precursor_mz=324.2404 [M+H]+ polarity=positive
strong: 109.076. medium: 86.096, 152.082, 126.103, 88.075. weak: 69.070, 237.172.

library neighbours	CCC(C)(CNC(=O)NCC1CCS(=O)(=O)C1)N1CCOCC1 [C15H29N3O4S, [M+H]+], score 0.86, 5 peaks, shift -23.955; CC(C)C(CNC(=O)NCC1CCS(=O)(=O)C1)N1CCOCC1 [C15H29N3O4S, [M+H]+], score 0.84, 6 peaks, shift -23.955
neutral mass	323.2321
formula	C16H29N5O2
smiles	CCC(C)(CNC(=O)NCCc1cnn(C)c1)N1CCOCC1
instrument	Bruker timsTOF Pro 2
collision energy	40 eV
ccs	171.4
